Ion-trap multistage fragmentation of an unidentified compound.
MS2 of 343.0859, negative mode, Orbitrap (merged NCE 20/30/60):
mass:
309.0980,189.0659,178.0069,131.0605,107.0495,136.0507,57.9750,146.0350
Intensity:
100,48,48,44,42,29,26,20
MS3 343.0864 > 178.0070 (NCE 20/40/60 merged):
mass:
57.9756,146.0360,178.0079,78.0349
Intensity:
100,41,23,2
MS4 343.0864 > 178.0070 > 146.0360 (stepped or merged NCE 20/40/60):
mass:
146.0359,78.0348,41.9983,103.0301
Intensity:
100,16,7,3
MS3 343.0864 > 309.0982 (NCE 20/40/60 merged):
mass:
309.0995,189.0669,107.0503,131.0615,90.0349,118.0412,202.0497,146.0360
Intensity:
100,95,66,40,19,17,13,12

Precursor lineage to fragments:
C16H15N4O3S- -(C9H11NO2)-> C7H4N3OS- -(S)-> C7H4N3O-
C16H15N4O3S- -(H2S)-> C16H13N4O3-
Q: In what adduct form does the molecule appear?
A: [M-H]-
Q: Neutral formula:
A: C16H16N4O3S
Q: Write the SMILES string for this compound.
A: C(=O)(COc1cccc(C)c1)NC(=S)NNC(=O)c1ccncc1
